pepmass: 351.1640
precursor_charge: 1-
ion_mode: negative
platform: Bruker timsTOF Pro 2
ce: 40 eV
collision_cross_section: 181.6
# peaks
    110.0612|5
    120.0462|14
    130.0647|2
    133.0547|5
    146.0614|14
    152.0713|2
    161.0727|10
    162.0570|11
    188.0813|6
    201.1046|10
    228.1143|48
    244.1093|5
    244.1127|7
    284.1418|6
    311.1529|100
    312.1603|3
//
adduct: [M-H]-
formula: C17H22F2N4O2
smiles: Cn1ccnc1C1C(C(=O)NC2CC(F)(F)C2)CCC(=O)N1C1CC1
name: (2S,3S)-1-cyclopropyl-N-(3,3-difluorocyclobutyl)-2-(1-methyl-1H-imidazol-2-yl)-6-oxopiperidine-3-carboxamide
